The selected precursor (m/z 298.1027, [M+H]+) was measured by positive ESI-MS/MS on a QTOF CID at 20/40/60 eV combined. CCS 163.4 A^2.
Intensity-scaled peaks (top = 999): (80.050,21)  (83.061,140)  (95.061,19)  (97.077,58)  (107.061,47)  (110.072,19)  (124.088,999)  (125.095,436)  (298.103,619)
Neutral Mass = 297.0947
Fragments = 97.077 C5H9N2+
Formula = C13H16FN3O2S
Groups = sulfonamide; benzene ring; pyrazole; aryl fluoride
Smiles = c1(F)ccc(C)cc1S(=O)(=O)Nc1c(C)c(C)nn1C
